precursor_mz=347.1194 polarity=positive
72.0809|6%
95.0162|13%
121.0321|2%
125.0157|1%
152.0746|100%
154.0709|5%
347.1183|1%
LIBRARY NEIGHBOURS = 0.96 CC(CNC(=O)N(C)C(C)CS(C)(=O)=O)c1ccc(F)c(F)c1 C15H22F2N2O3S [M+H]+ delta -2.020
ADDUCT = [M+H]+
FORMULA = C15H23ClN2O3S
FRAGMENTS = 152.0746 C5H14NO2S+; 95.0162 C2H7O2S+; 72.0809 C4H10N+
GROUPS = sulfone; urea; benzene ring; aryl chloride
SMILES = CC(CS(C)(=O)=O)N(C)C(=O)NCCCc1ccc(Cl)cc1
INSTRUMENT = Bruker timsTOF Pro 2
COLLISION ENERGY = 20/40/60 eV combined
CCS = 173.4
